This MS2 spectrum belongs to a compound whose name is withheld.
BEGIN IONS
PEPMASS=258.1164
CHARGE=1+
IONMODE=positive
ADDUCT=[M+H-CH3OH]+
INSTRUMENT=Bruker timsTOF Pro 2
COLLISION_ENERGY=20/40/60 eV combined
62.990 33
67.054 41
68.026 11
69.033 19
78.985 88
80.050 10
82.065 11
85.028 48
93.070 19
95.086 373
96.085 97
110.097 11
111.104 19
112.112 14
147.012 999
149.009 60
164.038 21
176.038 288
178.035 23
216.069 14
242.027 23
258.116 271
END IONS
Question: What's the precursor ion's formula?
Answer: C12H20NO3S+
Question: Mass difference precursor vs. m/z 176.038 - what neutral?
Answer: C6H10
Question: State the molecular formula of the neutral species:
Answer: C13H23NO4S
Question: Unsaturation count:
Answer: 3
Question: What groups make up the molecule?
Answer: amide; methoxy; piperidine
Question: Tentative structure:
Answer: COC1CCN(C(=O)C2(S(C)(=O)=O)CC2)CC1(C)C
